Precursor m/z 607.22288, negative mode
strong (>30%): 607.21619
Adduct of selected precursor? [M]-. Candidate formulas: C32H32F3N5O2S (-0.9 ppm), C25H38FN3O11S (+2.0 ppm), C31H37Cl2F6N (+2.6 ppm), C35H28F3N5O2 (+4.6 ppm); 316 CHNOPSFCl formulas within 5 ppm. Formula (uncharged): C32H32F3N5O2S. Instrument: Orbitrap ID-X. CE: NCE 20%.
